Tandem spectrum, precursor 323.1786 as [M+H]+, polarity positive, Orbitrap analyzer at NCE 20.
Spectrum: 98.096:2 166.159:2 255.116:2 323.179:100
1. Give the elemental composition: C17H26N2O2S
2. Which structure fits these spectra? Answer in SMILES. O=S(=O)(NCC1CCN(C2CCCC2)CC1)c1ccccc1
